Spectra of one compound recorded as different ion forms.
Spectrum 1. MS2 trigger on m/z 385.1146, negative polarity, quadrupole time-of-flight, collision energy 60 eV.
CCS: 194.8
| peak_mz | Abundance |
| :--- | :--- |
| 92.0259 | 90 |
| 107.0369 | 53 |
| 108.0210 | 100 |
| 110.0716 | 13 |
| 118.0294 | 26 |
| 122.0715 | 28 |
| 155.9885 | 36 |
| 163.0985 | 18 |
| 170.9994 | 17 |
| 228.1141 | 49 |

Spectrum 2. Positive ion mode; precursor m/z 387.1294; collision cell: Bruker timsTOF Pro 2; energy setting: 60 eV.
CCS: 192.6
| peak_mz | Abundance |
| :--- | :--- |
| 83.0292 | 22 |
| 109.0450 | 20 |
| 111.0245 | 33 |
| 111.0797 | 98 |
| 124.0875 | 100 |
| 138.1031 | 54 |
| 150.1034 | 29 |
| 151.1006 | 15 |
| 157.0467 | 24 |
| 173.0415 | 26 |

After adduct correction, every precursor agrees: 386.1219 from 385.1146 as [M-H]-; 386.1221 from 387.1294 as [M+H]+.
{"formula": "C16H20F2N4O3S", "fragments": "from the [M+H]+ precursor, 157.0467 C8H7F2O+, 124.0875 C6H10N3+, 109.0450 C7H6F+", "smiles": "n12nc(CC)nc1CCC(NS(=O)(=O)c1ccc(OCC(F)F)cc1)C2"}
